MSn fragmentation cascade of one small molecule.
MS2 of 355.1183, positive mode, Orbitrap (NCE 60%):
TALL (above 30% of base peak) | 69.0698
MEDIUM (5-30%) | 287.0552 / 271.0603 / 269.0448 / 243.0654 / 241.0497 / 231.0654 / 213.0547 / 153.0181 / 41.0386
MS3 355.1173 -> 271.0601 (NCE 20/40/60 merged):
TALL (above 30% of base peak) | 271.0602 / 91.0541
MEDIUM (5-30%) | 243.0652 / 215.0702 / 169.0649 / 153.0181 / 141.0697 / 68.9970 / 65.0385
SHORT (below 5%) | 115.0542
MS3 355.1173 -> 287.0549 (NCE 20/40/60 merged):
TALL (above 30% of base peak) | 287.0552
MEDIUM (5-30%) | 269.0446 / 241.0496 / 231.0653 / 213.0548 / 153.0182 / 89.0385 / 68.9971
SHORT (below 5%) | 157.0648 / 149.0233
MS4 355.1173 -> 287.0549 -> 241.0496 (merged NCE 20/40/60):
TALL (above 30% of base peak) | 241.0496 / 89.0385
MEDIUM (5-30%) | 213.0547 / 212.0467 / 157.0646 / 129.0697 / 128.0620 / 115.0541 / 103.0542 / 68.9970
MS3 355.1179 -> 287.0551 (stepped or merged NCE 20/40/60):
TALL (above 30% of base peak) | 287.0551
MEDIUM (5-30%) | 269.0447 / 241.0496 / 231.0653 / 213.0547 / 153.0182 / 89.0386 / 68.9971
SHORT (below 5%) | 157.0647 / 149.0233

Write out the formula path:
C20H19O6+ -(C5H8O)-> C15H11O5+
C20H19O6+ -(C5H8)-> C15H11O6+ -(CH2O2)-> C14H9O4+
1. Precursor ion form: [M+H]+
2. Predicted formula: C20H18O6
3. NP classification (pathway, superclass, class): Shikimates and Phenylpropanoids; Isoflavonoids
4. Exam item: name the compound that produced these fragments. Glycyrrhisoflavone
5. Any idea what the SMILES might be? CC(C)=CCc1cc(-c2coc3cc(O)cc(O)c3c2=O)cc(O)c1O
